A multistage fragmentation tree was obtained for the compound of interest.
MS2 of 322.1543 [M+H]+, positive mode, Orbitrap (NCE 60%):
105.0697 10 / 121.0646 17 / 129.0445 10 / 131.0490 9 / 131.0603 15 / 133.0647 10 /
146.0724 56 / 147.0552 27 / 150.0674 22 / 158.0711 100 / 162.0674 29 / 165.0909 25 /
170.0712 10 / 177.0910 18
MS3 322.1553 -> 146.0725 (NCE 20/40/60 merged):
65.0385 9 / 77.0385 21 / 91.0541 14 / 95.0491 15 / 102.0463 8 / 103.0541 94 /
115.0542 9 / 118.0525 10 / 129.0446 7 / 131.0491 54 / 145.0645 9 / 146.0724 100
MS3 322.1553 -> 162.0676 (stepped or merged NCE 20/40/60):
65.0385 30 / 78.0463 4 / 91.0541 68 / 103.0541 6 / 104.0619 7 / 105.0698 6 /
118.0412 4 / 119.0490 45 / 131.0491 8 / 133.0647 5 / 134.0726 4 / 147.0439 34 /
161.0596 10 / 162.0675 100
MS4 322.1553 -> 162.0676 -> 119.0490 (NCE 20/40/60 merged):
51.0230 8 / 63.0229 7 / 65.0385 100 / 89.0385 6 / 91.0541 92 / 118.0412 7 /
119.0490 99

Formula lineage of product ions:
C19H20N3O2+ -(C9H10N3O)-> C10H10O+
C19H20N3O2+ -(C9H10N3)-> C10H10O2+ -(C2H3O)-> C8H7O+
Top-ranked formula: C19H19N3O2. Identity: 2-(6,7-dimethoxy-1,2,3,4-tetrahydroisoquinolin-2-yl)quinoxaline. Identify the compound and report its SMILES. COc1cc2c(cc1OC)CN(c1cnc3ccccc3n1)CC2.
